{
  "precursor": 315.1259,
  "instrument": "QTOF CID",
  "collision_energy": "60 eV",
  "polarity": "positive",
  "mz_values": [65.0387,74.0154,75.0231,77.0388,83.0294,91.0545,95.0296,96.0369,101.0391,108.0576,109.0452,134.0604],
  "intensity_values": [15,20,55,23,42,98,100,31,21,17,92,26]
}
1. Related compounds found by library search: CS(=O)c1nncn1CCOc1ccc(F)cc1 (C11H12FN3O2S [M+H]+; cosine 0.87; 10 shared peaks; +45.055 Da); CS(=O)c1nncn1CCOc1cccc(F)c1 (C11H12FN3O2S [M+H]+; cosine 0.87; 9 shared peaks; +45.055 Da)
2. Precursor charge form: [M+H]+
3. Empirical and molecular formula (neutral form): C16H15FN4O2
4. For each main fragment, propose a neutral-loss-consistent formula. 109.0452 C7H6F+; 95.0296 C6H4F+; 91.0545 C7H7+
5. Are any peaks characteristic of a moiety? 109.0452 = fluorobenzyl; 77.0388 = phenyl
6. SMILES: COc1cccc(-c2nnn(CCOc3ccccc3F)n2)c1
7. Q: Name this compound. 2-[2-(2-fluorophenoxy)ethyl]-5-(3-methoxyphenyl)-2H-1,2,3,4-tetrazole
